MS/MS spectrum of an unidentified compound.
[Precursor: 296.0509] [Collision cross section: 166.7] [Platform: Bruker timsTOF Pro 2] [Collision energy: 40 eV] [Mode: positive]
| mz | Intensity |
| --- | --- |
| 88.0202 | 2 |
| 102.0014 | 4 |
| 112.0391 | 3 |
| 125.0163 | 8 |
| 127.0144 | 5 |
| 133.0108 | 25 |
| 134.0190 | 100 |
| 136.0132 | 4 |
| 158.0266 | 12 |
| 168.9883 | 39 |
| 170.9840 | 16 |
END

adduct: [M+H-CH3OH]+
formula: C15H18ClNO3S
smiles: COC(=O)CCC(=O)N1CCSCC1c1ccc(Cl)cc1
